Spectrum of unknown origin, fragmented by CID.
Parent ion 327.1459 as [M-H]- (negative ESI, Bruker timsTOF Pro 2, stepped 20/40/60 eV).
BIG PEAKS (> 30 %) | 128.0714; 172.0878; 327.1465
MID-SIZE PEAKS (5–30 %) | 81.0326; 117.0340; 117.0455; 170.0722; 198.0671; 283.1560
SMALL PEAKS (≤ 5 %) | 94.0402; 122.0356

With [M-H]- as the ion type, we get M = 327.1459 + 1.0073 = 328.1532.
Searched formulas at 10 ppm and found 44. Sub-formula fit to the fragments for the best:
C17H20N4O3 -1.1 ppm, 100%
C10H17FN10O2 +3.6 ppm, 100%
C15H25N2O4P -6.1 ppm, 100%
C16H25ClN2O3 -6.7 ppm, 100%
Rather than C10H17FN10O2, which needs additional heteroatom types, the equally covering C17H20N4O3 is selected (-1.1 ppm, RDBE 10).
Consistent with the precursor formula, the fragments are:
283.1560 C16H19N4O-, loss of carbon dioxide (CO2)
198.0671 C11H8N3O-, loss of C6H11NO2
172.0878 C10H10N3-, loss of C7H9NO3
170.0722 C10H8N3-, loss of C7H11NO3
128.0714 C6H10NO2-, loss of C11H9N3O
122.0356 C5H4N3O-, loss of C12H15NO2
Rough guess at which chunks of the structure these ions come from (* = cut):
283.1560 *C1CCCN(C(=O)CCc2nncn2-c2ccccc2)C1
198.0671 *C(=O)CCc1nncn1-c1ccccc1
172.0878 *CCc1nncn1-c1ccccc1
170.0722 *CCc1nncn1-c1ccccc1
The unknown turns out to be 1-[3-(4-phenyl-4H-1,2,4-triazol-3-yl)propanoyl]piperidine-3-carboxylic acid; its formula is C17H20N4O3 and its SMILES is O=C(O)C1CCCN(C(=O)CCc2nncn2-c2ccccc2)C1.
